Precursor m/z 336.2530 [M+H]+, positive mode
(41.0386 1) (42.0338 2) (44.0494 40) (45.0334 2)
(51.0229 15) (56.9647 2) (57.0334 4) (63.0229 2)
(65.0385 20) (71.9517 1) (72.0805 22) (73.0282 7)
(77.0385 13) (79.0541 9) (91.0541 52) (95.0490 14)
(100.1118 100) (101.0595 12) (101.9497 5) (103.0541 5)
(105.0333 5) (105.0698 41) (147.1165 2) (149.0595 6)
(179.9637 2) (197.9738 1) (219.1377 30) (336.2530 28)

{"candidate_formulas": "C18H35F2NS (-0.3 ppm), C20H33NO3 (-1.0 ppm), C15H34ClN5O (+1.6 ppm), C14H34N5O2P (+2.1 ppm), C13H30FN7O2 (+3.6 ppm); 7 CHNOPSFCl formulas within 5 ppm", "formula": "C20H33NO3", "diagnostic_ions": "77.0385 = phenyl", "class": "Benzenoids > Benzene and substituted derivatives > Phenylpropanes", "smiles": "C(C)C(CC)(C(=O)OCCOCCN(CC)CC)c1ccccc1", "name": "Oxeladin", "instrument": "Orbitrap ID-X, MSn scans merged into one pseudo-MS2", "collision_energy": "merged NCE 20/30/40/60"}
